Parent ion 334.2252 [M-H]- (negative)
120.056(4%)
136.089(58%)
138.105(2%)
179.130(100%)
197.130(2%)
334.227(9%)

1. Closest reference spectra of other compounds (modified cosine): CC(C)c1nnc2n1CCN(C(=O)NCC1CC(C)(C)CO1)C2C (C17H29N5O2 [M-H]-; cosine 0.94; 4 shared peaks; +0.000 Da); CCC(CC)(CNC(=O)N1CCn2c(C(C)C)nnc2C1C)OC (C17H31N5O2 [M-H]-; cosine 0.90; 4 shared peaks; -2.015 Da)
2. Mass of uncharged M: 335.2321
3. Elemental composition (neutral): C17H29N5O2
4. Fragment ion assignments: 179.130 C9H15N4-; 136.089 C7H10N3-; 120.056 C6H6N3-
5. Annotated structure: CC1CC(CNC(=O)N2CCn3c(C(C)C)nnc3C2C)CCO1
6. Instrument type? Bruker timsTOF Pro 2
7. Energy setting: stepped 20/40/60 eV
8. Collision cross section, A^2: 185.6
